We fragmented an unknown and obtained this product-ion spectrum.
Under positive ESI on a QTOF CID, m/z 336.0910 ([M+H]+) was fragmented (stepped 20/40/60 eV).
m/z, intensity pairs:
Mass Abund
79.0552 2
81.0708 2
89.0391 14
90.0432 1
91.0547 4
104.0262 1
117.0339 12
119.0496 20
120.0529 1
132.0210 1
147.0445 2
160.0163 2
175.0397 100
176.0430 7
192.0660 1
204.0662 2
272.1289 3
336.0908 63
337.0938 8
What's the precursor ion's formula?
C16H18NO5S+
For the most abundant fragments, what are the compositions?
175.0397 C10H7O3+, 119.0496 C8H7O+, 89.0391 C7H5+
Write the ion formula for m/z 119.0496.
C8H7O+
Which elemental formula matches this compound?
C16H17NO5S
Unsaturation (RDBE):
9
State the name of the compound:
3-[1-(7-methoxy-1-benzofuran-2-carbonyl)azetidin-3-yl]-1lambda6-thietane-1,1-dione
Tentative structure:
COc1cccc2cc(C(=O)N3CC(C4CS(=O)(=O)C4)C3)oc12
